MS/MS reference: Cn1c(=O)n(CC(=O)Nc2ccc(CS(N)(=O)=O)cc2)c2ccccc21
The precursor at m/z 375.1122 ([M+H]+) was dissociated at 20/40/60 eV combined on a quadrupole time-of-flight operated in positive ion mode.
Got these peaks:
"m/z","rel. int.","annotation"
"92.049","6","C6H6N+"
"133.076","19","C8H9N2+"
"161.071","100","C9H9N2O+"
"189.066","26","C10H9N2O2+"
"294.123","4","C17H16N3O2+"
"375.113","3","C17H19N4O4S+"
